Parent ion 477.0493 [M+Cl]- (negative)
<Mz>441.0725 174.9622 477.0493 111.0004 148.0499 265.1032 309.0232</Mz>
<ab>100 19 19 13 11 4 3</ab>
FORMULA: C21H21ClF2O4S
FRAGMENTS: 441.0725 C21H20ClF2O4S-; 174.9622 C6H4ClO2S-; 111.0004 C6H4Cl-
CLASS: Fatty acids and conjugates
SMILES: C1CC(CCC(=O)O)CCC1(c1cc(F)ccc1F)S(=O)(=O)c1ccc(Cl)cc1
INSTRUMENT: Orbitrap ID-X, MSn scans merged into one pseudo-MS2
COLLISION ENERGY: merged NCE 15/20/40/60
